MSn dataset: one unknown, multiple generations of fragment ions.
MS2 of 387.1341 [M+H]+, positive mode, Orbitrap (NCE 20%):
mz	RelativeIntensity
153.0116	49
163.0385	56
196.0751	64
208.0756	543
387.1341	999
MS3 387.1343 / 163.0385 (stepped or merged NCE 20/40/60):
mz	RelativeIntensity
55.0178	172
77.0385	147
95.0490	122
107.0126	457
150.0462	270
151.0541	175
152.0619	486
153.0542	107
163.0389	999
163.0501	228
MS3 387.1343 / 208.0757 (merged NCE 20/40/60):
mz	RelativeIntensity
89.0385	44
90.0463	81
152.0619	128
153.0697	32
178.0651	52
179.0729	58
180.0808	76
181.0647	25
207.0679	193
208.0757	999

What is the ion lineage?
C23H19N2O4+, minus C14H12N2O gives C9H7O3+
C23H19N2O4+, minus C9H9NO3 gives C14H10NO+
{"formula": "C23H18N2O4", "smiles": "O=C(NCc1ccc(-c2nc3ccccc3o2)cc1)c1ccc2c(c1)OCCO2", "name": "N-[4-(1,3-benzoxazol-2-yl)benzyl]-2,3-dihydro-1,4-benzodioxine-6-carboxamide"}
